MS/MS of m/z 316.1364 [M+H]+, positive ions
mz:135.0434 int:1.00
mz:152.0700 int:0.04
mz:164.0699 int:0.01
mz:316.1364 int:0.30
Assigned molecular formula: C18H21NO2S
Label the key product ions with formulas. 152.0700 C8H10NO2+; 135.0434 C8H7O2+
Which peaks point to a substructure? 135.0434 = methylenedioxybenzyl or methoxybenzoyl
2D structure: c1ccc(C(=O)NCC2(c3ccsc3)CCCC2)c(OC)c1
Instrument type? Orbitrap ID-X
Energy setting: 20% (normalized)
